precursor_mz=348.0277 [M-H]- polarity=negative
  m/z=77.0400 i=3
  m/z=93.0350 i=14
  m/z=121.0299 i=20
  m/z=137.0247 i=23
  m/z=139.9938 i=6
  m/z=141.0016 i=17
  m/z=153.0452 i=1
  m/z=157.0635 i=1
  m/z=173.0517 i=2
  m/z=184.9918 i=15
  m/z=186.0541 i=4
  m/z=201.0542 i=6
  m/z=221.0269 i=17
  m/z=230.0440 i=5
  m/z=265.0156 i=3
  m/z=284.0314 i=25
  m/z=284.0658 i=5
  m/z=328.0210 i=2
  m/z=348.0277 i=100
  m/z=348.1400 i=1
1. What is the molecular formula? C12H10F3N3O4S
2. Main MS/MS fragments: 284.0314 C11H8F2N3O2S-; 141.0016 C6H5O2S-; 121.0299 C7H5O2-
3. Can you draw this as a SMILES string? O=C(O)c1ccc(S(=O)(=O)Nc2cnn(CC(F)(F)F)c2)cc1
4. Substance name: 4-{[1-(2,2,2-trifluoroethyl)-1H-pyrazol-4-yl]sulfamoyl}benzoic acid
5. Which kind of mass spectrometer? Bruker timsTOF Pro 2
6. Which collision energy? 20/40/60 eV combined
7. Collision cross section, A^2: 171.4
